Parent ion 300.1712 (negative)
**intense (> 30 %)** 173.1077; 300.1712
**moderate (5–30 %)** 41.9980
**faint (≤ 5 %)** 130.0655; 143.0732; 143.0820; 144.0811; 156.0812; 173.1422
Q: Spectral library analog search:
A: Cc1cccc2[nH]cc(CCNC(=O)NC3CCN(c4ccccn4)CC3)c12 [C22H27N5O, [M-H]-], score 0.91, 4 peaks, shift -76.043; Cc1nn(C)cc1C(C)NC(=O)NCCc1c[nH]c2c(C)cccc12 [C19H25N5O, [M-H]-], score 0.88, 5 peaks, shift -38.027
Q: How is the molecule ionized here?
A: [M-H]-
Q: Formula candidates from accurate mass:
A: C14H27ClF3N (+0.2 ppm), C12H24ClN7 (+1.0 ppm), C17H23N3O2 (-1.8 ppm), C8H25FN7O2P (-2.2 ppm), C10H23N9S (-4.1 ppm); 9 CHNOPSFCl formulas within 5 ppm
Q: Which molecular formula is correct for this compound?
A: C17H23N3O2
Q: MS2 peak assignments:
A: 173.1077 C11H13N2-, 156.0812 C11H10N-, 143.0820 C6H11N2O2-, 41.9980 CNO-
Q: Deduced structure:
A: Cc1cccc2[nH]cc(CCNC(=O)NC3CCOCC3)c12
Q: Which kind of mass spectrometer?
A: Orbitrap ID-X
Q: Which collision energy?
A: merged NCE 20/30/60
